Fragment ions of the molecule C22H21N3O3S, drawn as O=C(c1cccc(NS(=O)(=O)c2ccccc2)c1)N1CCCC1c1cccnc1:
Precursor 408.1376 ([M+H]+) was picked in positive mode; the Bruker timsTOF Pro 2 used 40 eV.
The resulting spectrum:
big peaks: m/z 147.0922, 93.0577, 260.0379, 121.0524
mid-size peaks: m/z 120.0448, 408.1368, 132.0814, 130.0652, 141.0009, 77.0385, 118.0660, 131.0724
